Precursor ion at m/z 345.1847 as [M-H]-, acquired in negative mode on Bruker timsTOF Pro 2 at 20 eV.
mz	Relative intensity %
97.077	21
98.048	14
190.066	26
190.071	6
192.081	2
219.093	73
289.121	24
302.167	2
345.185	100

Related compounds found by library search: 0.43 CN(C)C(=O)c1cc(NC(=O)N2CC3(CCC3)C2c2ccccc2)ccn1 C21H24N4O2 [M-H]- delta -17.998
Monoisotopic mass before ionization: 346.1917
Candidate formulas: C17H23FN6O (+0.7 ppm), C17H26N6S (-5.7 ppm), C19H32ClFS (+6.5 ppm), C17H28F2N2OS (+8.5 ppm); 37 CHNOPSFCl formulas within 10 ppm
Molecular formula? C17H23FN6O
Identify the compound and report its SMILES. CCCCn1nnnc1CNC(=O)NCC1(c2cccc(F)c2)CC1
